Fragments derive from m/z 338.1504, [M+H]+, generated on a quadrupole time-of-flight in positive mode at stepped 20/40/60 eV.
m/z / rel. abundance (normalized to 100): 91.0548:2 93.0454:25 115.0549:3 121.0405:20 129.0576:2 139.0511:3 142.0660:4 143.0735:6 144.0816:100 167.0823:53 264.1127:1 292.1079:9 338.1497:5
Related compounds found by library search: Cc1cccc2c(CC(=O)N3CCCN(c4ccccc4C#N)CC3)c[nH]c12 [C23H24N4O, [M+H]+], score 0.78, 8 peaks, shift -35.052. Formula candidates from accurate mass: C10H21FN7O3P (+1.1 ppm), C19H19N3O3 (+1.4 ppm), C16H20FN3O4 (-2.0 ppm), C17H21F2N3S (+2.1 ppm); 50 CHNOPSFCl formulas within 10 ppm. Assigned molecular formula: C19H19N3O3. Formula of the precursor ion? C19H20N3O3+. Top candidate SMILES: CCOC(=O)c1ncccc1NC(=O)Cc1c[nH]c2c(C)cccc12. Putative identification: ethyl 3-[2-(7-methyl-1H-indol-3-yl)acetamido]pyridine-2-carboxylate.
